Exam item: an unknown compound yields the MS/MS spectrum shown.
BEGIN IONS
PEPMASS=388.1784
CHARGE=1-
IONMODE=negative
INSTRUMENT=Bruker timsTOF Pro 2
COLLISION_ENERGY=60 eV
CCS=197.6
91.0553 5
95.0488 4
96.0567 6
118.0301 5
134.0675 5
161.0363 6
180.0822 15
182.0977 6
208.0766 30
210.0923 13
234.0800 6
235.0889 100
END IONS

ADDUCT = [M-H]-
FORMULA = C22H23N5O2
SMILES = Cc1cccc(C(=O)Nc2ccccc2C(=O)NC2CCc3nc(C)nn3C2)c1
